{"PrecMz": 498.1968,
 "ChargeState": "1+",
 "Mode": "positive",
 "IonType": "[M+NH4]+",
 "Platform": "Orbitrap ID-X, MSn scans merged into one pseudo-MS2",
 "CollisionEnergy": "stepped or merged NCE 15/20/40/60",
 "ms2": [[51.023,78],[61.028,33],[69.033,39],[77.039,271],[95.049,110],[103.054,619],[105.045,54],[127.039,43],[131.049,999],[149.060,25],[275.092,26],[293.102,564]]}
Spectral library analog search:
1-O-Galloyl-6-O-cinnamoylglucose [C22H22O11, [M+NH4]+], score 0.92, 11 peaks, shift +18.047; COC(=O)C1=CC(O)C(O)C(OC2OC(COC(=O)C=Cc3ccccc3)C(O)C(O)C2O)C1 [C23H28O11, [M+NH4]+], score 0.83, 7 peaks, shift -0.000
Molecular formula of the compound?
C23H28O11
Annotate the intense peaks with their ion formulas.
293.102 C15H17O6+, 131.049 C9H7O+, 103.054 C8H7+, 95.049 C6H7O+, 77.039 C6H5+
So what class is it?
Lipids and lipid-like molecules > Fatty Acyls > Fatty acyl glycosides
Functional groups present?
ester, alcohol, methoxy, glycoside, benzene ring
Structure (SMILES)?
COC(=O)C1=CC(O)C(O)C(OC2OC(CO)C(O)C(O)C2OC(=O)C=Cc2ccccc2)C1
